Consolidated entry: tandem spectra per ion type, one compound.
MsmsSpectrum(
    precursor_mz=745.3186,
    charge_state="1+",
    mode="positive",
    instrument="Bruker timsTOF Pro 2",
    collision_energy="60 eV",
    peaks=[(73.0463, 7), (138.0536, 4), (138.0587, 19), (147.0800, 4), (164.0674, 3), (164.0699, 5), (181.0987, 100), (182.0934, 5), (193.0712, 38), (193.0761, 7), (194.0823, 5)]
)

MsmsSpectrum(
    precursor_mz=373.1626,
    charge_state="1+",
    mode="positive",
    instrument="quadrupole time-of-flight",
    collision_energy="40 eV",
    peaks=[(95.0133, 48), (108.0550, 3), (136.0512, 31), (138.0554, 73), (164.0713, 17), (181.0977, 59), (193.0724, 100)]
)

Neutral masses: 372.1557 from 745.3186 as [2M+H]+; 372.1553 from 373.1626 as [M+H]+.
formula: C17H20N6O4
fragments: from the [2M+H]+ precursor, 181.0987 C9H13N2O2+; 164.0699 C9H10NO2+
smiles: Cn1c(=O)c2[nH]c(CN3CCN(C(=O)c4ccco4)CC3)nc2n(C)c1=O
